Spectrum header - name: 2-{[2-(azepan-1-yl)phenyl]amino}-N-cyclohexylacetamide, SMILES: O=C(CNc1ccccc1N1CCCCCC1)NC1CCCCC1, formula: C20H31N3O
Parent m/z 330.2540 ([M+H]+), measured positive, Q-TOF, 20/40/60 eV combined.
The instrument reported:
|| Mass || int ||
|| 330.255 || 999 ||
|| 203.155 || 646 ||
|| 188.131 || 117 ||
|| 187.123 || 157 ||
|| 159.092 || 60 ||
|| 147.091 || 51 ||
|| 146.084 || 118 ||
|| 145.076 || 233 ||
|| 133.076 || 128 ||
|| 132.068 || 84 ||
|| 131.062 || 59 ||
|| 130.066 || 42 ||
|| 121.076 || 36 ||
|| 119.061 || 125 ||
|| 118.054 || 67 ||
|| 94.065 || 29 ||
